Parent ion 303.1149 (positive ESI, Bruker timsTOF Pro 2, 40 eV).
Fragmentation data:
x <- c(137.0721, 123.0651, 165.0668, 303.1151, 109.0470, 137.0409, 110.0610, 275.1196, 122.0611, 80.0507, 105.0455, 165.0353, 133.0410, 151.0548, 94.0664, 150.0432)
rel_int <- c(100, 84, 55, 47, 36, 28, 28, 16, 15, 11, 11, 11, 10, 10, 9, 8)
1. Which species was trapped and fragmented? [M+H]+
2. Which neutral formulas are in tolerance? C13H16F2N2O4 (-0.6 ppm), C11H19ClN6S (-1.4 ppm), C14H20FO4P (-2.3 ppm), C16H15FN2O3 (+3.2 ppm); 51 CHNOPSFCl formulas within 10 ppm
3. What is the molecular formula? C16H15FN2O3
4. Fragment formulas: 275.1196 C15H16FN2O2+, 165.0353 C9H6FO2+, 151.0548 C9H8FO+, 137.0409 C8H6FO+, 109.0470 C7H6F+
5. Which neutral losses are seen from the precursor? CO (carbon monoxide) to 275.1196
6. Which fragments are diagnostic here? 109.0470 = fluorobenzyl
7. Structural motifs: amide, methoxy, benzene ring, pyridine, aryl fluoride
8. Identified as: 5-fluoro-N-[(2-methoxypyridin-4-yl)methyl]-2,3-dihydro-1-benzofuran-2-carboxamide
9. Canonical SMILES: COc1cc(CNC(=O)C2Cc3cc(F)ccc3O2)ccn1
